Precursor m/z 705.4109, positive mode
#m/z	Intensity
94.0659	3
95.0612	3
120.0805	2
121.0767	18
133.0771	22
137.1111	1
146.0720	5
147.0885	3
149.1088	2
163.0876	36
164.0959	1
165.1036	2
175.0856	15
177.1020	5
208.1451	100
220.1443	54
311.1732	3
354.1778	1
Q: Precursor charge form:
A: [2M+H]+
Q: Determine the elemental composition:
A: C19H24N6O
Q: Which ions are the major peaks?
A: 220.1443 C12H18N3O+; 208.1451 C11H18N3O+; 177.1020 C10H13N2O+; 163.0876 C9H11N2O+; 146.0720 C8H8N3+; 133.0771 C8H9N2+; 121.0767 C7H9N2+
Q: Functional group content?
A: lactam, nitrile, pyridine, pyrazole
Q: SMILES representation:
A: n1(C)cc(C2C(CNc3nc(C)ccc3C#N)CCC(=O)N2CC)cn1
Q: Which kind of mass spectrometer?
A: Bruker timsTOF Pro 2
Q: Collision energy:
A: 60 eV
Q: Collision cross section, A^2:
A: 273.3
